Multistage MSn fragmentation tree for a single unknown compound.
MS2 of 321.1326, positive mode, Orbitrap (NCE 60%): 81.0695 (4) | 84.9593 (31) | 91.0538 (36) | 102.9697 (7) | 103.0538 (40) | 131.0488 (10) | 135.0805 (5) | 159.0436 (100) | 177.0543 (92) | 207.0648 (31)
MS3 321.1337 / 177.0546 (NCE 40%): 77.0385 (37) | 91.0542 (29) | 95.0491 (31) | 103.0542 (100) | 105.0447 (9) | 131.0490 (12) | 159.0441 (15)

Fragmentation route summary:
C17H21O6+, minus C7H12O3 gives C10H9O3+
Adduct	[M+H]+
Formula	C17H20O6
Class	Organoheterocyclic compounds > Isocoumarans > Isobenzofuranones
Smiles	COc1c(C)c2c(c(O)c1CC=C(C)CCC(=O)O)C(=O)OC2
Name	mycophenolic acid
